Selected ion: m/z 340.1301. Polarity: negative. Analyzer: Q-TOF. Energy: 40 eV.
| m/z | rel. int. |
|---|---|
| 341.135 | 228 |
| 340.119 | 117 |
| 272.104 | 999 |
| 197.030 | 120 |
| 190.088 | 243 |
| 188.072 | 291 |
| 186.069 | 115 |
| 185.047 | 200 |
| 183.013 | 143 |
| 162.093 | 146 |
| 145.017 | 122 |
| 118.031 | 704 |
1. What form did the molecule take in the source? [M-H]-
2. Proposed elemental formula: C18H19N3O4
3. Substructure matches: amide; lactam; benzene ring; piperazine; furan
4. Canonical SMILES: o1cccc1C(=O)Nc1cccc(C(=O)N2CCNC(=O)C2(C)C)c1
